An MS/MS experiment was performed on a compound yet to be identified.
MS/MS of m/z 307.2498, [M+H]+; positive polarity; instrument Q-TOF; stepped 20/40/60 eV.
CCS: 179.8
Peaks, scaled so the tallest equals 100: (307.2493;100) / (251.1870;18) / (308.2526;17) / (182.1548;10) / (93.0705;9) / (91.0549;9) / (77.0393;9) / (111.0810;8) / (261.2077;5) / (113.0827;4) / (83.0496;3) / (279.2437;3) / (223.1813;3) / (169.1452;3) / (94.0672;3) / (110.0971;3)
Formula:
C17H30N4O
Output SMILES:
CCOC1CC(N(C)Cc2cn(C(C)(C)C)nn2)C12CCC2
